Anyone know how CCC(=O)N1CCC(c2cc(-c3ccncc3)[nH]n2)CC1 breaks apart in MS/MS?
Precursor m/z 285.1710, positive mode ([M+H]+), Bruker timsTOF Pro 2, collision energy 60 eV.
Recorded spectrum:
large (above 30% of base peak): 104.0500 143.0736 144.0809 172.0877
medium (5-30%): 79.0417 80.0497 91.0547 93.0579 105.0467 115.0546 117.0600 130.0654 146.0719 156.0812 158.0969 159.0799 184.0885 186.1033
small (below 5%): 128.0630 142.0653
